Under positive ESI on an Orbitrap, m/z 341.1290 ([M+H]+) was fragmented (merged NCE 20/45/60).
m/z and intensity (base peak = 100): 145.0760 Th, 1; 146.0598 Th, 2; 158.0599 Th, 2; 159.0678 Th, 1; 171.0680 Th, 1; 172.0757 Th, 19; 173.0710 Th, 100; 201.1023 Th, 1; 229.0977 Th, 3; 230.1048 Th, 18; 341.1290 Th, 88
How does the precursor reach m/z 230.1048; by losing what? C6H4FO
Determine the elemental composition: C19H17FN2O3
RDBE: 12
Can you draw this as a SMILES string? c1(-c2ccco2)cncc(CNC(=O)C(C)Oc2ccccc2F)c1
